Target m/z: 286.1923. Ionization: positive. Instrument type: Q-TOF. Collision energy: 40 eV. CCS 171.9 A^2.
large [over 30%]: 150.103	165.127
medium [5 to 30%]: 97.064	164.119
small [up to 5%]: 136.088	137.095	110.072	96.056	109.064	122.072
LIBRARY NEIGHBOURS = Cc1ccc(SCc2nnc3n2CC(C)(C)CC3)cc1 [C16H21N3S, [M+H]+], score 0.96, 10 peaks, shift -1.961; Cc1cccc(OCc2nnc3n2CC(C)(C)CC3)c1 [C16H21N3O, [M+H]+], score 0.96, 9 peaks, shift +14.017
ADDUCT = [M+H]+
CANDIDATE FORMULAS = C14H24FN3O2 (-0.8 ppm), C15H28NO2P (-2.6 ppm), C17H23N3O (+3.2 ppm), C7H21F2N9O (+4.6 ppm), C10H20FN9 (+8.6 ppm); 11 CHNOPSFCl formulas within 10 ppm
FORMULA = C17H23N3O
FRAGMENTS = 164.119 C9H14N3+, 150.103 C8H12N3+, 136.088 C7H10N3+
GROUPS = benzene ring
SMILES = C1Cc2nnc(COc3cc(C)ccc3C)n2CC1(C)C
NAME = 3-[(2,5-dimethylphenoxy)methyl]-6,6-dimethyl-5H,6H,7H,8H-[1,2,4]triazolo[4,3-a]pyridine
